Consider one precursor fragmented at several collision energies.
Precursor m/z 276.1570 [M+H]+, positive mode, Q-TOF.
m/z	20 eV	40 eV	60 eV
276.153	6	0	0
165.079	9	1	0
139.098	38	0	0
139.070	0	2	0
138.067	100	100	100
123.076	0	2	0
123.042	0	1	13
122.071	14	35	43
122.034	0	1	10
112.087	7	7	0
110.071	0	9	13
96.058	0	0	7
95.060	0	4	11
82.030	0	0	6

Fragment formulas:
139.098 C6H11N4+, 138.067 C6H8N3O+, 122.071 C6H8N3+, 122.034 C5H4N3O+, 110.071 C5H8N3+, 95.060 C5H7N2+
What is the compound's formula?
C12H17N7O
Report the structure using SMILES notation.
Cc1cc(NC(=O)NC2CCCn3ncnc32)n(C)n1
Identify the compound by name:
3-(1,3-dimethyl-1H-pyrazol-5-yl)-1-{5H,6H,7H,8H-[1,2,4]triazolo[1,5-a]pyridin-8-yl}urea
